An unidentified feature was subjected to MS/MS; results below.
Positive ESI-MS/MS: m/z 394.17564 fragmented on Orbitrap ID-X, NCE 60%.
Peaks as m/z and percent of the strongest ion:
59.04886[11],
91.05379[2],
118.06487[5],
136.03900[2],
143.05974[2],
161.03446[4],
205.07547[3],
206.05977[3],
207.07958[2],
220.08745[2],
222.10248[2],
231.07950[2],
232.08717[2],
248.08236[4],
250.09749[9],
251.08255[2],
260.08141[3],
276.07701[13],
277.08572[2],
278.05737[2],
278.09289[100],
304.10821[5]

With [M+H]+ as the ion type, we get M = 394.17564 - 1.0073 = 393.1684.
Neutral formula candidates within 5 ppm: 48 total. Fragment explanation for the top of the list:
C14H27N5O6S +0.4 ppm, 91%
C22H23N3O4 -1.3 ppm, 98%
C11H28FN5O7S -2.5 ppm, 89%
C15H20FN9O3 +2.7 ppm, 91%
On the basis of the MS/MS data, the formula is C22H23N3O4 (-1.3 ppm; 13 rings and double bonds).
The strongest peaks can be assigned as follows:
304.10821 C18H14N3O2+, loss of C4H10O2
278.09289 C16H12N3O2+, loss of C6H12O2
276.07701 C16H10N3O2+, loss of C6H14O2
250.09749 C15H12N3O+, loss of C7H12O3
248.08236 C15H10N3O+, loss of C7H14O3
118.06487 C8H8N+, loss of C14H16N2O4
59.04886 C3H7O+, loss of C19H17N3O3
Annotated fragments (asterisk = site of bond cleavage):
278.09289 *Oc1cc2ncnc(Nc3cccc(C#C)c3)c2cc1O*
276.07701 *Oc1cc2ncnc(Nc3cccc(C#C)c3)c2cc1O*
118.06487 *Nc1cccc(C#C)c1
Spectrum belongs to Erlotinib (C22H23N3O4); structure given as C#Cc1cccc(Nc2ncnc3cc(OCCOC)c(OCCOC)cc23)c1.
Classification: Benzodiazines
